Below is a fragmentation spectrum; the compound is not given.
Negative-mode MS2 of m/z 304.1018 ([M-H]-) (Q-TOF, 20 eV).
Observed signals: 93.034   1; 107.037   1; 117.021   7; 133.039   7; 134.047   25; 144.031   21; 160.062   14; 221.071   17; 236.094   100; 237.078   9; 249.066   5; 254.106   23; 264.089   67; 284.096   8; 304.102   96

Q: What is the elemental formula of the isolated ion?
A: C14H12F2N5O-
Q: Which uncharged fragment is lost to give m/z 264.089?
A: F2H2
Q: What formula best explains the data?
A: C14H13F2N5O
Q: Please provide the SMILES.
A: CC(Nc1ncnc2nc[nH]c12)c1ccccc1OC(F)F
